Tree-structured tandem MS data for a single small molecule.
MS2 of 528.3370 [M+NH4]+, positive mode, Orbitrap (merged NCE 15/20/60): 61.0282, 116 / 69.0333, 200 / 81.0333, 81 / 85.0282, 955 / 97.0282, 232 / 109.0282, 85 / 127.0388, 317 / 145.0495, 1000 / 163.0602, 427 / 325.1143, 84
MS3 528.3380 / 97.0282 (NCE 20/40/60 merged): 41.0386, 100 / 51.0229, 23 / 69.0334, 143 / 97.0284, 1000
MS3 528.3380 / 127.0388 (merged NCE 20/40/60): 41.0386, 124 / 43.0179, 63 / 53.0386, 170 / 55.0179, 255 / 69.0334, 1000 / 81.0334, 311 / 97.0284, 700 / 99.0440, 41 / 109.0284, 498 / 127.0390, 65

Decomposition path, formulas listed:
C24H50NO11+, minus C19H45NO9 gives C5H5O2+
C24H50NO11+, minus C18H43NO8 gives C6H7O3+
FORMULA: C24H46O11
CLASS: Lipids and lipid-like molecules > Fatty Acyls > Fatty acyl glycosides
SMILES: CCCCCCCCCCCCOC1OC(CO)C(OC2OC(CO)C(O)C(O)C2O)C(O)C1O
